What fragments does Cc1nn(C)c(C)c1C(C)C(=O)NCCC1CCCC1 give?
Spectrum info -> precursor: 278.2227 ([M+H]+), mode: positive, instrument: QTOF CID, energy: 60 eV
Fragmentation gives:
strong (>30%): 82.065 [C5H8N+] 137.108 [C8H13N2+]
medium (5-30%): 67.042 [C4H5N+] 80.050 [C5H6N+] 81.058 [C5H7N+] 94.065 [C6H8N+] 96.081 [C6H10N+] 109.076 [C6H9N2+] 111.092 [C6H11N2+] 121.077 [C7H9N2+] 122.084 [C7H10N2+] 123.092 [C7H11N2+]
